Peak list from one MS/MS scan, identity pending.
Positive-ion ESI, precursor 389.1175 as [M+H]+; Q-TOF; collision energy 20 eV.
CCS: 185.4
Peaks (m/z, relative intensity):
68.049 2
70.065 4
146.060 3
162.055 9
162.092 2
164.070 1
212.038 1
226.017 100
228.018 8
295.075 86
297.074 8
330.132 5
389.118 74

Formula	C19H20N2O5S
Smiles	O=C1NCCOc2ccc(S(=O)(=O)N3CCC(Oc4ccccc4)C3)cc21
